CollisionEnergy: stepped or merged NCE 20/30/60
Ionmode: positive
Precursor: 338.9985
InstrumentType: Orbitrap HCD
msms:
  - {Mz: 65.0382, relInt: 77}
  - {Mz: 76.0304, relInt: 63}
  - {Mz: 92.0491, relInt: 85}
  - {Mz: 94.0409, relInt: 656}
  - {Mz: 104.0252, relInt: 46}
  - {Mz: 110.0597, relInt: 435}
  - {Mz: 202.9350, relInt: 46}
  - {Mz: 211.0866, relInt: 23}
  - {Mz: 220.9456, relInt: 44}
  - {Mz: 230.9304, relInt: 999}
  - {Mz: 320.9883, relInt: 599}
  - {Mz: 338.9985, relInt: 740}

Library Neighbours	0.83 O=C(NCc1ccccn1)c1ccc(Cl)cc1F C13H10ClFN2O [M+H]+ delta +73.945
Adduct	[M+H]+
Formula	C13H11IN2O
Precursor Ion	C13H12IN2O+
Smiles	Cc1cccnc1NC(=O)c1ccccc1I
